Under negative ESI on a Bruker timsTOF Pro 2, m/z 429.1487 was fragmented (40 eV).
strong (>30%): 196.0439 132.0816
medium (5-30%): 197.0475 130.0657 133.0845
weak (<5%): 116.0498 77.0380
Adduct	[M+HCOO]-
Formula	C21H24N2O3S
Smiles	O=C(NC(Cc1ccccc1)C1CC1)N1CCS(=O)(=O)c2ccccc2C1
Name	N-(1-cyclopropyl-2-phenylethyl)-1,1-dioxo-2,3,4,5-tetrahydro-1lambda6,4-benzothiazepine-4-carboxamide
